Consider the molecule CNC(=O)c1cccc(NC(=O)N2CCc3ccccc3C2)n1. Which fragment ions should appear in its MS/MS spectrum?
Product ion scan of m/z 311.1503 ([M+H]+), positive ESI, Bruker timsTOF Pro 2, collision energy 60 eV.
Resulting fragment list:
91.030 (67, C5H3N2+), 115.055 (87, C9H7+), 116.052 (33, C8H6N+), 117.066 (25), 119.025 (100, C6H3N2O+), 140.050 (19, C10H6N+), 142.066 (96, C10H8N+), 160.051 (23, C8H6N3O+)
Ion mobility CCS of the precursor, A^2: 178.3
